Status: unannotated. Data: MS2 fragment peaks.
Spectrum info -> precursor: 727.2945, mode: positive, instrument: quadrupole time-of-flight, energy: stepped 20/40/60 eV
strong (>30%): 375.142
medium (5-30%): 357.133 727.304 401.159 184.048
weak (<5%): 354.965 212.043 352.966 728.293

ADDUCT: [2M+Na]+
PRECURSOR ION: C38H40N8NaO6+
FORMULA: C19H20N4O3
GROUPS: amide; phenol; benzene ring; pyrazole; pyrimidine
SMILES: Cc1[nH]c2ccnn2c(=O)c1CC(=O)N1CCC(C)c2cccc(O)c21
